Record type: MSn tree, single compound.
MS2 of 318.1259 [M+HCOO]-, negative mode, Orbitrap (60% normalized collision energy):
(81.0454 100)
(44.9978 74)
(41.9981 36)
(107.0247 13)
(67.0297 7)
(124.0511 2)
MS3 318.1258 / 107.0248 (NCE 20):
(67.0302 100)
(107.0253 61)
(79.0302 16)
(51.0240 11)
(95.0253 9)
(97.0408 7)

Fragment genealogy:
C16H17FN3O3-, minus C11H14FNO2 gives C5H3N2O-
1. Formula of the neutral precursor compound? C15H16FN3O
2. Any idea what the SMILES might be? CC1(c2ccc(F)cc2)CC1NC(=O)Cc1ccn[nH]1
